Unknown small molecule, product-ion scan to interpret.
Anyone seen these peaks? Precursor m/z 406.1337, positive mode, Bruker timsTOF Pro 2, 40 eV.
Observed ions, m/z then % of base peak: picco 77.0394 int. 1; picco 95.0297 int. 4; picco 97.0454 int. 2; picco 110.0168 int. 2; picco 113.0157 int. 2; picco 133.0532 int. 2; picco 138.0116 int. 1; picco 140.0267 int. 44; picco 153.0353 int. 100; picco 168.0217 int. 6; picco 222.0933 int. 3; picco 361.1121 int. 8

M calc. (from [M+H]+): 406.1337 - 1.0073 = 405.1264 Da
Even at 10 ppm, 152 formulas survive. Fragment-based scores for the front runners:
C16H22F2N3O5P -0.2 ppm, 100%
C15H18F3N5O5 +1.0 ppm, 100%
C12H19F4N5O6 -1.8 ppm, 100%
C20H21ClFN3O3 +2.2 ppm, 100%
The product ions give C20H21ClFN3O3 and C15H18F3N5O5 the same support; formula: C20H21ClFN3O3 (+2.2 ppm, RDBE 11).
The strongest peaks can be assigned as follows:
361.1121 C19H19ClFN2O2+, loss of formamide (or NH3 + CO) (CH3NO)
153.0353 C8H6FO2+, loss of C12H16ClN3O
95.0297 C6H4F+, loss of C14H18ClN3O3
Fragments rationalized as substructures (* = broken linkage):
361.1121 *C(c1ccc(Cl)cc1)N1CCN(C(=O)c2cc(F)ccc2OC)CC1
153.0353 *C(=O)c1cc(F)ccc1OC
95.0297 *c1ccc(F)cc1*
The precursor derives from 2-(4-chlorophenyl)-2-[4-(5-fluoro-2-methoxybenzoyl)piperazin-1-yl]acetamide (C20H21ClFN3O3), SMILES c1(C(=O)N2CCN(C(C(N)=O)c3ccc(Cl)cc3)CC2)cc(F)ccc1OC.
Positional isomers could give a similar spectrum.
